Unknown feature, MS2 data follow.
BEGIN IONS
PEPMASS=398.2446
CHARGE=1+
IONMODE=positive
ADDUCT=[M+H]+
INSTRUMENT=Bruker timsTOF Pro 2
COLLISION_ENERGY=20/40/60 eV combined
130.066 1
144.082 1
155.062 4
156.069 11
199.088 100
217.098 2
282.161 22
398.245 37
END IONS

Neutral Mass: 397.2365
Precursor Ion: C23H32N3O3+
Fragments: 282.161 C17H20N3O+, 199.088 C12H11N2O+, 156.069 C10H8N2+
Formula: C23H31N3O3
Rdbe: 10
Groups: amide; benzene ring; piperidine; pyrazole
Name: 1-[5-methyl-1-(4-methylphenyl)-1H-pyrazole-3-carbonyl]-4-[(oxan-2-yl)methoxy]piperidine
Smiles: Cc1ccc(-n2nc(C(=O)N3CCC(OCC4CCCCO4)CC3)cc2C)cc1
